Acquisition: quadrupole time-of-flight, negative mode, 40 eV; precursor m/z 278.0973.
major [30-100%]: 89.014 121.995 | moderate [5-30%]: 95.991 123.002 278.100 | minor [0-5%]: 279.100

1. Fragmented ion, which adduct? [M-H]-
2. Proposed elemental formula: C13H17N3O2S
3. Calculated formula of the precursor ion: C13H16N3O2S-
4. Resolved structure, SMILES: CCC1CN(CC(=O)Nc2sccc2C#N)CCO1
